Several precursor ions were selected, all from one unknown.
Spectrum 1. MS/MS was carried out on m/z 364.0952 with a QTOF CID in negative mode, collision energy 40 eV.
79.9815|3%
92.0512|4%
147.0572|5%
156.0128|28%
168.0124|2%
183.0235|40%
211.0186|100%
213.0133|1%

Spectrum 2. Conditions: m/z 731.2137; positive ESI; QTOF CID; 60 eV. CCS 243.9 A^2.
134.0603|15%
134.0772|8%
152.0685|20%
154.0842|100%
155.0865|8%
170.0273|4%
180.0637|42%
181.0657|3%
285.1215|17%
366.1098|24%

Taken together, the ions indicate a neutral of 365.1025 from 364.0952 as [M-H]-, 365.1032 from 731.2137 as [2M+H]+.
- Candidate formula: C14H18F3N3O3S
- Can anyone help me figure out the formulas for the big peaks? from the [M-H]- precursor, 211.0186 C8H7N2O3S-, 183.0235 C7H7N2O2S-, 156.0128 C6H6NO2S-
- Tentative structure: NS(=O)(=O)c1cccc(CNC(=O)N2CCC(C(F)(F)F)CC2)c1
